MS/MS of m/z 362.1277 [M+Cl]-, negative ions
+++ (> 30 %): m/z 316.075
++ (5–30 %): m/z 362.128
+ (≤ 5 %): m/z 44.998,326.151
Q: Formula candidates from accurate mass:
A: C18H21N3O3 (0.0 ppm), C15H25ClF3NO (+1.9 ppm), C10H25N5O5S (+2.0 ppm), C15H22FN3O4 (-3.5 ppm), C13H30ClN3S2 (+4.1 ppm); 18 CHNOPSFCl formulas within 5 ppm
Q: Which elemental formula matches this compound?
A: C18H21N3O3
Q: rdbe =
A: 10
Q: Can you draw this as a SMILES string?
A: Cc1ccc(OCC(=O)NCCCNC(=O)c2cccnc2)cc1
Q: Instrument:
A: Orbitrap ID-X
Q: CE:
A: NCE 15
